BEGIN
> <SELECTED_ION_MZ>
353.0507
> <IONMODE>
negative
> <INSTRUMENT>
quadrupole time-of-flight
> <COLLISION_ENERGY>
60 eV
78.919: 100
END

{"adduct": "[M-H]-", "formula": "C15H19BrN2O3", "precursor_ion": "C15H18BrN2O3-", "fragments": "78.919 Br-", "diagnostic_ions": "78.919 = bromide", "smiles": "Cc1ccc(NC(=O)CN2CCCC2(C)C(=O)O)c(Br)c1"}
